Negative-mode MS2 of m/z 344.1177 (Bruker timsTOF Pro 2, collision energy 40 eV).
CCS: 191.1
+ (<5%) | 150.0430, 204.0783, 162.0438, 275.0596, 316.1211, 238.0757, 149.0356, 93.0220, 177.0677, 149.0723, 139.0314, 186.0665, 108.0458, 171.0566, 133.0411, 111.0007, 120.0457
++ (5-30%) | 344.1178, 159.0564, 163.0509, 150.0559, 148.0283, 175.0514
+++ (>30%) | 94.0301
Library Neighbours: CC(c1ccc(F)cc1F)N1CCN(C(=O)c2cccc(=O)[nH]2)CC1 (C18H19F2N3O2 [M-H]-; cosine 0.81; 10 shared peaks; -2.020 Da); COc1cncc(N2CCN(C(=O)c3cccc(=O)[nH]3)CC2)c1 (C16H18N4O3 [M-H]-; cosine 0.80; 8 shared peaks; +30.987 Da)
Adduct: [M-H]-
Candidate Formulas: C18H20ClN3O2 (+1.7 ppm), C14H13F2N9 (-3.5 ppm), C15H21ClF5N (-9.5 ppm); 64 CHNOPSFCl formulas within 10 ppm
Formula: C18H20ClN3O2
Smiles: CC(c1ccc(Cl)cc1)N1CCN(C(=O)c2cccc(=O)[nH]2)CC1
